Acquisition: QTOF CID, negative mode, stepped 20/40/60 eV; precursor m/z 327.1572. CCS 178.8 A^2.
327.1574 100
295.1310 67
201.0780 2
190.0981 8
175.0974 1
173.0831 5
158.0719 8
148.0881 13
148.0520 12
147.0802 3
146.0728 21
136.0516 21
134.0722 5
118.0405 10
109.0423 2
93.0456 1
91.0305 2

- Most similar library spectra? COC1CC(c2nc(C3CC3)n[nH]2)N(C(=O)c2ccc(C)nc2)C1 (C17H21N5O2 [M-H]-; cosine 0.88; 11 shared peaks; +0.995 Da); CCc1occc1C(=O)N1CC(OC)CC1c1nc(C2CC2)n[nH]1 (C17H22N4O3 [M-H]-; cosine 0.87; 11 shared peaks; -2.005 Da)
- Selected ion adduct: [M-H]-
- Monoisotopic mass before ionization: 328.1648
- MolecularFormula: C16H20N6O2
- Elemental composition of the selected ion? C16H19N6O2-
- Putative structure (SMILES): COC1CC(c2nc(C3CC3)n[nH]2)N(C(=O)c2cnc(C)cn2)C1
